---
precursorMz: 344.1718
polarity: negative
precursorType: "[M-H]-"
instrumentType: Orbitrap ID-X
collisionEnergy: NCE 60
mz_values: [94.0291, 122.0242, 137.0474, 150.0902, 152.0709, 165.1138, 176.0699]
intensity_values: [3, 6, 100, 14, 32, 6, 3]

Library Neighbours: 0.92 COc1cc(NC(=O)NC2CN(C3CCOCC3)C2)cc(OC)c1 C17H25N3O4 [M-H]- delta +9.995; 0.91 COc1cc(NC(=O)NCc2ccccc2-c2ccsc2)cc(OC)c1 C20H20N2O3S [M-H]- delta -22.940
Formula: C17H23N5O3
Groups: methoxy; urea; benzene ring; pyrimidine
Smiles: c1(NC(=O)Nc2c(C)nc(N(C)C)nc2C)cc(OC)cc(OC)c1
